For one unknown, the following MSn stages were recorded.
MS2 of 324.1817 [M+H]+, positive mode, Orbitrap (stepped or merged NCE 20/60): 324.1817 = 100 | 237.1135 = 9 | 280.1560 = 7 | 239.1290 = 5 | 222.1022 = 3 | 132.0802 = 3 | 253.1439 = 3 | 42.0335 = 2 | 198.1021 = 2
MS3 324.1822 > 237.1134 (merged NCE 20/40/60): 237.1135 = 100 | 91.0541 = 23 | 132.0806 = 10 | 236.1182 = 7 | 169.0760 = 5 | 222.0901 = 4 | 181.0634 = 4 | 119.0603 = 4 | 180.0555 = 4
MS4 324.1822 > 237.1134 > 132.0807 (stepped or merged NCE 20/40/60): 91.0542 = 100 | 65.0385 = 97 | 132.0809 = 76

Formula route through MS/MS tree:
C18H22N5O+ -(C4H9NO)-> C14H13N4+
- Give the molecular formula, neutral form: C18H21N5O
- Structure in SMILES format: Cc1ccc(-n2nc3c(N4CCOCC4)nnc(C)c3c2C)cc1
